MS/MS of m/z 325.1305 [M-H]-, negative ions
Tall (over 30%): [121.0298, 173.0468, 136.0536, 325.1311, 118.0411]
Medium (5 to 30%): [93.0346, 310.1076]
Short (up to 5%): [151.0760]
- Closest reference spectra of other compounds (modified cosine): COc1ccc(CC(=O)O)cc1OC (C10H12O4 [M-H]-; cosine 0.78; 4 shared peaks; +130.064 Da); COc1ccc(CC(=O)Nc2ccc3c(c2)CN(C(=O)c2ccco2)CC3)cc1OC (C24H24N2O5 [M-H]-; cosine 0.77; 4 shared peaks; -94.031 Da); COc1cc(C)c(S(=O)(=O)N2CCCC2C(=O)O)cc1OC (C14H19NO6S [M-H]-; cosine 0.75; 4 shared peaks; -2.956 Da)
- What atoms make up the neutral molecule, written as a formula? C17H18N4O3
- Which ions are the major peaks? 173.0468 C8H5N4O-, 121.0298 C7H5O2-, 118.0411 C6H4N3-
- DBE: 11
- Structure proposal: COc1ccc(CC(=O)NCc2nnc3ccccn23)cc1OC
- Which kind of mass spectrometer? Bruker timsTOF Pro 2
- Which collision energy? 20/40/60 eV combined
- Collision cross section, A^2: 174.6
